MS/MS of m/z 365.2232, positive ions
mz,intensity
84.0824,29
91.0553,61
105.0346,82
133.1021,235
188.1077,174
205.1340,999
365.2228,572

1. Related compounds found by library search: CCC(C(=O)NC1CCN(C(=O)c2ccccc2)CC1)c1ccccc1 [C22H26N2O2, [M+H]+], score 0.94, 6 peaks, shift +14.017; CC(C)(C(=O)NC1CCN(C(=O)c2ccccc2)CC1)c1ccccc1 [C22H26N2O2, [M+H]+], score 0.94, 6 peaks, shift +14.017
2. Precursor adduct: [M+H]+
3. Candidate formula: C23H28N2O2
4. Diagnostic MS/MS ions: 105.0346 = benzoyl, 91.0553 = benzyl/tropylium, 84.0824 = tetrahydropyridinium (piperidine type)
5. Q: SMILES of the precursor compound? CC(C)C(C(=O)NC1CCN(C(=O)c2ccccc2)CC1)c1ccccc1
6. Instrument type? Bruker timsTOF Pro 2
7. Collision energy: 20 eV
8. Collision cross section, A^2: 191.2
